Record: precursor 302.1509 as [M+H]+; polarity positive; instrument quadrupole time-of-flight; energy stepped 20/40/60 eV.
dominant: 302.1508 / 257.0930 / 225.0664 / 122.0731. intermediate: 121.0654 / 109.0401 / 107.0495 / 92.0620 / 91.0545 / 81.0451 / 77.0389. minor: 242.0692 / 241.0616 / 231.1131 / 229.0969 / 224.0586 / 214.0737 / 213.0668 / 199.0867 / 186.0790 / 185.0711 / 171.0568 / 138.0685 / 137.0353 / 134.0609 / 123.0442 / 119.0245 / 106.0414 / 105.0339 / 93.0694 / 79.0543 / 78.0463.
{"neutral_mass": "301.1426", "fragments": "257.0930 C14H13N2O3+; 225.0664 C13H9N2O2+; 122.0731 C6H8N3+; 121.0654 C8H9O+; 107.0495 C7H7O+; 92.0620 C7H8+; 91.0545 C7H7+; 77.0389 C6H5+", "neutral_losses": "C2H7N (dimethylamine or ethylamine) to 257.0930", "formula": "C16H19N3O3", "rdbe": "9", "smiles": "CCNC(=O)Nc1ccc(Oc2ccc(C)cc2OC)nc1", "name": "3-ethyl-1-[6-(2-methoxy-4-methylphenoxy)pyridin-3-yl]urea"}
